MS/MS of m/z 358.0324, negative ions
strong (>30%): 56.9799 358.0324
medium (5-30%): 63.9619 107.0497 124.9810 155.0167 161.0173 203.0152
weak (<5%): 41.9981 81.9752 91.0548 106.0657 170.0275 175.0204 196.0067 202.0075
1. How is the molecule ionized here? [M-H]-
2. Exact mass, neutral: 359.0398
3. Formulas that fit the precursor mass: C16H13N3O3S2 (-0.4 ppm), C12H9F3N5O3P (+0.5 ppm), C11H5F4N7O3 (+1.9 ppm), C16H8ClF2N5O (+3.2 ppm); 68 CHNOPSFCl formulas within 5 ppm
4. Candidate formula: C16H13N3O3S2
5. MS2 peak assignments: 202.0075 C9H4N3OS-, 170.0275 C7H8NO2S-, 161.0173 C8H5N2S-, 155.0167 C7H7O2S-, 124.9810 C4HN2OS-, 63.9619 O2S-, 41.9981 CNO-
6. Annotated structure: Cc1ccc(S(=O)(=O)NC(=O)c2csc(-c3ccccn3)n2)cc1
7. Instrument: Orbitrap ID-X
8. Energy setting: stepped or merged NCE 20/45/60
